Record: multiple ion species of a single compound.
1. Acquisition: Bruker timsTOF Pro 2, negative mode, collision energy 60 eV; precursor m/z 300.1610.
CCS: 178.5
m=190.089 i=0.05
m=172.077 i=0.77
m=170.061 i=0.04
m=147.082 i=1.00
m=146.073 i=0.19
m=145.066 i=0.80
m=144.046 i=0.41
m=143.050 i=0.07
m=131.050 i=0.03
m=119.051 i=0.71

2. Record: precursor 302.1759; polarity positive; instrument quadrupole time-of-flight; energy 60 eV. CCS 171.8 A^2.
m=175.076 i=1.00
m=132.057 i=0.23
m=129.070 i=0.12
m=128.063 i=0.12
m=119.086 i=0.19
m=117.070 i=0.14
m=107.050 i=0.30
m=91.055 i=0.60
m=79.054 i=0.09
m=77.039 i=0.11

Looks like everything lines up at 301.1683 from 300.1610 as [M-H]-, 301.1686 from 302.1759 as [M+H]+ neutral.
1. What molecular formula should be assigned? C18H23NO3
2. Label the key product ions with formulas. from the [M+H]+ precursor, 175.076 C11H11O2+, 132.057 C9H8O+, 119.086 C9H11+, 107.050 C7H7O+, 91.055 C7H7+
3. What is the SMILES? O=C(NC1CC12CCOCC2)c1ccc2c(c1O)CCCC2
